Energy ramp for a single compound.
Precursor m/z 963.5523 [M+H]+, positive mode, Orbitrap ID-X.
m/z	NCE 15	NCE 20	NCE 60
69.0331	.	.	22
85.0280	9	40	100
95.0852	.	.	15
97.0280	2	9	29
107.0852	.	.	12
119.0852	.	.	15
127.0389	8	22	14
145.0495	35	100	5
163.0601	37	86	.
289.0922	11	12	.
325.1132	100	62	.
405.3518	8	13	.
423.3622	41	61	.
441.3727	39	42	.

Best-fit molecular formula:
C48H82O19
What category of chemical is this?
Lipids and lipid-like molecules > Steroids and steroid derivatives
Q: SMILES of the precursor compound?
CC(CCC(OC1OC(COC2OC(CO)C(O)C(O)C2O)C(O)C(O)C1OC1OC(CO)C(O)C(O)C1O)C(C)(C)O)C1CCC2(C)C3CC=C4C(CCC(O)C4(C)C)C3(C)C(O)CC12C
What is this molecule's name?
Mogroside III A1
